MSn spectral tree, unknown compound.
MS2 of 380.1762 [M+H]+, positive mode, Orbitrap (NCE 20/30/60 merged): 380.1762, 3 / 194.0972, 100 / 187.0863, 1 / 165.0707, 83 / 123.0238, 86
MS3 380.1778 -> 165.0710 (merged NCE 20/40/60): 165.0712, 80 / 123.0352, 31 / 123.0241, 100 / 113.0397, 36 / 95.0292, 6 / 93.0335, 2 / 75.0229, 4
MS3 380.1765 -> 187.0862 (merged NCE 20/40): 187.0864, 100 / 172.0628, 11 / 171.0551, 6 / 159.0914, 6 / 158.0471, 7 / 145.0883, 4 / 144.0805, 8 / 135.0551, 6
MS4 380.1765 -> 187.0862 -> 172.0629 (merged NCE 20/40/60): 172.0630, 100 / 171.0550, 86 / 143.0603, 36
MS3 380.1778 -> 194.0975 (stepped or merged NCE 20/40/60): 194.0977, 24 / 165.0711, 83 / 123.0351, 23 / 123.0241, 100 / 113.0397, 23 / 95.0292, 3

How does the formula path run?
C22H23FN3O2+ -(C12H13N3O)-> C10H10FO+
C22H23FN3O2+ -(C11H12FNO)-> C11H11N2O+ -(CH3)-> C10H8N2O+
C22H23FN3O2+ -(C11H10N2O)-> C11H13FNO+
Formula: C22H22FN3O2
Smiles: O=C(CCCN1CC=C(n2c(=O)[nH]c3ccccc32)CC1)c1ccc(F)cc1
Name: droperidol
